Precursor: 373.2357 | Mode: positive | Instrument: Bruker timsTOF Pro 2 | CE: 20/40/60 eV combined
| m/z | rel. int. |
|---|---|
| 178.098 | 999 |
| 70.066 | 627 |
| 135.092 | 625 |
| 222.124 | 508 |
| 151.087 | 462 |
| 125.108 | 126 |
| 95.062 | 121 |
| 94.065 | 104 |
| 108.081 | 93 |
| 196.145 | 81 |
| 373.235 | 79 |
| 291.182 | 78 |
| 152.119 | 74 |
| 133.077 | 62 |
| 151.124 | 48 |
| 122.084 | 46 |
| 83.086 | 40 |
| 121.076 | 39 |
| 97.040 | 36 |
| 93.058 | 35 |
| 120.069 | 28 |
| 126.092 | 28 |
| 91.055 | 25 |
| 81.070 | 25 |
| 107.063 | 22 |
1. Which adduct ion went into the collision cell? [M+H]+
2. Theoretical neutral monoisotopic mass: 372.2274
3. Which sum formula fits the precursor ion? C19H29N6O2+
4. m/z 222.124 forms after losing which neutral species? C8H13N3
5. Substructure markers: 70.066 = pyrrolinium (proline/pyrrolidine immonium)
6. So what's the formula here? C19H28N6O2
7. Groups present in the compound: urea, pyrrolidine, pyrazole
8. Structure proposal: CC(NC(=O)N1CCCC1c1cnn(C)c1)c1nc(C2CCCCC2)no1
9. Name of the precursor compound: N-[1-(3-cyclohexyl-1,2,4-oxadiazol-5-yl)ethyl]-2-(1-methyl-1H-pyrazol-4-yl)pyrrolidine-1-carboxamide
